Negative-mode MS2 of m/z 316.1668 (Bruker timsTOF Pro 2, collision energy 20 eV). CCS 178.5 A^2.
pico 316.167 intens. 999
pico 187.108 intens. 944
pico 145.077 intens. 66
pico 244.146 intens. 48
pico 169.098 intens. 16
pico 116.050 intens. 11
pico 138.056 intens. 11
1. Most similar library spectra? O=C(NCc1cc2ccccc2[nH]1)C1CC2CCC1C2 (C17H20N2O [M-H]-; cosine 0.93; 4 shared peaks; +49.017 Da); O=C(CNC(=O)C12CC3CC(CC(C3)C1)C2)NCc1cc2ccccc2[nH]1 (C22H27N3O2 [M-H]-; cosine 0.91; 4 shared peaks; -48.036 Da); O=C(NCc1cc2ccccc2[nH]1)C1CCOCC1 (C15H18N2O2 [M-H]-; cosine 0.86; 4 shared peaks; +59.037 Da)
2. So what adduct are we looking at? [M-H]-
3. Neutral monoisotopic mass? 317.1739
4. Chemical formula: C17H23N3O3
5. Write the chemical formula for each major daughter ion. 244.146 C14H18N3O-, 187.108 C8H15N2O3-, 145.077 C9H9N2-
6. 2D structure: C(=O)(COC)NC(C(=O)NCc1cc2ccccc2[nH]1)C(C)C
